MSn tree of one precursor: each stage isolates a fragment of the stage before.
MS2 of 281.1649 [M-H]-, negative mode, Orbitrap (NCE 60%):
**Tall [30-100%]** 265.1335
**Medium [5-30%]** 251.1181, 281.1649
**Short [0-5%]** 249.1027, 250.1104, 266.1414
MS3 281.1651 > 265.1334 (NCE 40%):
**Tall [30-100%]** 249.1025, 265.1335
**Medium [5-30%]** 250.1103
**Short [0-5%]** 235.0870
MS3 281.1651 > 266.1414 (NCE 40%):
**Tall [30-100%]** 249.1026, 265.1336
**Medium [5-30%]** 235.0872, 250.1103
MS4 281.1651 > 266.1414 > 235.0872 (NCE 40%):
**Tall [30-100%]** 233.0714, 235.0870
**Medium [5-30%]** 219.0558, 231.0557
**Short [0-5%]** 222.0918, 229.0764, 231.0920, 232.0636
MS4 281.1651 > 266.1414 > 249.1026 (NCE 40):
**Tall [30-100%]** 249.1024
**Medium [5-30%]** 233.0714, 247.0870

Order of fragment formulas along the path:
C18H21N2O- -(CH4)-> C17H17N2O-
C18H21N2O- -(CH3)-> C17H18N2O- -(C2H7)-> C15H11N2O-
C18H21N2O- -(CH3)-> C17H18N2O- -(CH5)-> C16H13N2O-
1. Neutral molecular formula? C18H22N2O
2. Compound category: Benzenoids > Benzene and substituted derivatives > Phenylpropanes
3. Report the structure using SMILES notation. CC(C)(C)c1cc(C=C(C#N)C#N)cc(C(C)(C)C)c1O
4. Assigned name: Malonoben
